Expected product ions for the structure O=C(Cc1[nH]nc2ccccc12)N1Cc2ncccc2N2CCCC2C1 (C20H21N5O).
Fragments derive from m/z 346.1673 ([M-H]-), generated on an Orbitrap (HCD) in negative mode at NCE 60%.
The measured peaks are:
41.9983 33 CNO-
101.0396 999
117.0459 103 C7H5N2-
119.0502 39
131.0615 298 C8H7N2-
133.0770 48 C8H9N2-
147.0565 740 C8H7N2O-
157.0408 516 C9H5N2O-
